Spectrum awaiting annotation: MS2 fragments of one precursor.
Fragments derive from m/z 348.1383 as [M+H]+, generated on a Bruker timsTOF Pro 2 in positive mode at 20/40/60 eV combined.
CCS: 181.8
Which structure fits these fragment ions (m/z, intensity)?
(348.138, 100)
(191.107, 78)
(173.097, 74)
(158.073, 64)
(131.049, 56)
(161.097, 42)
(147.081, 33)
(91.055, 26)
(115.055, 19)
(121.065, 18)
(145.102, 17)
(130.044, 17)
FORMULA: C17H21N3O3S
GROUPS: amide; methoxy; benzene ring
SMILES: c1(CC)nnc(NC(=O)C2(c3ccccc3OC)CCOCC2)s1
